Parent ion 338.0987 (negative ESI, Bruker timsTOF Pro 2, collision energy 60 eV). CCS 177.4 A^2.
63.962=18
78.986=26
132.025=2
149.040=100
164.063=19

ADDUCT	[M-H]-
CANDIDATE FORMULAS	C7H20ClF2N7O2S (+1.2 ppm), C15H18FN3O3S (+2.0 ppm), C9H20F3N3O5S (-4.7 ppm), C15H21ClF3NS (+7.2 ppm); 76 CHNOPSFCl formulas within 10 ppm
FORMULA	C15H18FN3O3S
PRECURSOR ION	C15H17FN3O3S-
FRAGMENTS	164.063 C8H7FN3-; 78.986 CH3O2S-; 63.962 O2S-
SMILES	Cn1c(NC(=O)CC2(CS(C)(=O)=O)CC2)nc2cc(F)ccc21
